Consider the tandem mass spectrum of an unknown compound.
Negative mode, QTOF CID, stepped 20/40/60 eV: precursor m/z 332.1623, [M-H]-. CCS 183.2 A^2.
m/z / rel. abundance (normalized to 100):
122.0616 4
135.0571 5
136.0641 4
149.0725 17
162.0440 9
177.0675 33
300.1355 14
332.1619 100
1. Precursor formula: C17H22N3O4-
2. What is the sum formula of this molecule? C17H23N3O4
3. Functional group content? amide; methoxy; furan; pyrimidine
4. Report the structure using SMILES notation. COCC(NC(=O)CCc1c(C)nc(C)[nH]c1=O)c1ccc(C)o1
